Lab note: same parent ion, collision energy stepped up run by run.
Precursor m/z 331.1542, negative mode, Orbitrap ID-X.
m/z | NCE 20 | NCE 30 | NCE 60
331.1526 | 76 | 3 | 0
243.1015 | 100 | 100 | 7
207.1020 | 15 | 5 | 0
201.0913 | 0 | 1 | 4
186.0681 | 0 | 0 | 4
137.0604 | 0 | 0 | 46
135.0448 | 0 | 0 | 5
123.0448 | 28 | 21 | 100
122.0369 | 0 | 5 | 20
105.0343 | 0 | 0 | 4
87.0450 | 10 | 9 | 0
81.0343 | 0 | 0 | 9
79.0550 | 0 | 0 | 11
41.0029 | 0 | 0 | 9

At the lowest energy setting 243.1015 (C15H15O3-) is the base peak; at the highest, 123.0448 (C7H7O2-) is.
Ion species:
[M-H]-
Peak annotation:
243.1015 C15H15O3-, 207.1020 C12H15O3-, 137.0604 C8H9O2-, 123.0448 C7H7O2-, 122.0369 C7H6O2-, 79.0550 C6H7-
State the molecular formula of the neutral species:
C19H24O5
Which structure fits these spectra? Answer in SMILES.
Cc1cc(O)cc(Oc2cc(C)c(CC(O)C(C)(C)O)c(O)c2)c1
